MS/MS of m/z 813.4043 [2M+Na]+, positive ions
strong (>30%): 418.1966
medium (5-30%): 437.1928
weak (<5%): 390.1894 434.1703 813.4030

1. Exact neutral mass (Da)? 395.2070
2. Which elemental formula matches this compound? C20H25N7O2
3. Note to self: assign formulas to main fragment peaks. 418.1966 C20H25N7NaO2+
4. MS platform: Bruker timsTOF Pro 2
5. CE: 20 eV
6. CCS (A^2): 278.0
